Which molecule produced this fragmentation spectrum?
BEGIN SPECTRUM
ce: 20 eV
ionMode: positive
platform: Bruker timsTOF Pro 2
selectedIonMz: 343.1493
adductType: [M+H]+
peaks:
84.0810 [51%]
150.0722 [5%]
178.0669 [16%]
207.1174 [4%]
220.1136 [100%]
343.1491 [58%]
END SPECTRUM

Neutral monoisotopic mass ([M+H]+): 343.1493 - 1.0073 = 342.1420 Da
Entry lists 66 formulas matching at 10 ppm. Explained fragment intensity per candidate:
C14H17F3N6O +1.3 ppm, 100%
C16H23FN2O3S +2.0 ppm, 98%
C11H18F4N6O2 -2.1 ppm, 100%
C10H19N10O2P -2.9 ppm, 100%
C17H16F2N6 +4.6 ppm, 100%
Product-ion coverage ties C16H23FN2O3S with C17H16F2N6; formula assigned as C16H23FN2O3S (+2.0 ppm, RDBE 6).
MS2 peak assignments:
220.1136 C13H15FNO+, loss of C3H9NO2S
178.0669 C10H9FNO+, loss of C6H15NO2S
150.0722 C9H9FN+, loss of C7H15NO3S
84.0810 C5H10N+, loss of C11H14FNO3S; tetrahydropyridinium (piperidine type)
Bond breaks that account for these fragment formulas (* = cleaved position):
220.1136 *C1CCN(C(=O)Cc2cccc(F)c2)CC1
84.0810 *C1CCN(*)CC1
The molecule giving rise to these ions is CCS(=O)(=O)N(C)C1CCN(C(=O)Cc2cccc(F)c2)CC1 (C16H23FN2O3S).
